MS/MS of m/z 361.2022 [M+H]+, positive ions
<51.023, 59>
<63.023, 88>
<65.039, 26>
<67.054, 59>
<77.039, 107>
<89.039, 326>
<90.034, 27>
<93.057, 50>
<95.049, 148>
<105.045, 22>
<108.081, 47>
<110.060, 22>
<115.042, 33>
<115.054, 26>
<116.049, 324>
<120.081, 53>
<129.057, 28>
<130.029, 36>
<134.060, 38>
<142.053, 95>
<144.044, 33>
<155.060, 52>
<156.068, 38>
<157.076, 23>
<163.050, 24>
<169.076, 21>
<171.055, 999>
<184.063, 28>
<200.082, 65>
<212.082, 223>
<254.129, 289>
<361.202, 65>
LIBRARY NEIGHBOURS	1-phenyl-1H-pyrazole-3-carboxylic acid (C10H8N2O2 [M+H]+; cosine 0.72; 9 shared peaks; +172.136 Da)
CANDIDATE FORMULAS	C14H25F5N4O (+0.2 ppm), C22H24N4O (-0.2 ppm), C14H28N6O3S (+1.6 ppm), C9H23F3N10O2 (-2.3 ppm), C13H30ClFN4O4 (+2.7 ppm); 26 CHNOPSFCl formulas within 5 ppm
FORMULA	C22H24N4O
FRAGMENTS	254.129 C15H16N3O+, 212.082 C12H10N3O+, 171.055 C10H7N2O+, 142.053 C9H6N2+, 116.049 C8H6N+, 95.049 C6H7O+, 89.039 C7H5+, 77.039 C6H5+
SMILES	CN(c1ccccc1)C1CCN(C(=O)c2ccnn2-c2ccccc2)CC1
INSTRUMENT	Orbitrap ID-X, MSn scans merged into one pseudo-MS2
COLLISION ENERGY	NCE 20/30/40/60 merged
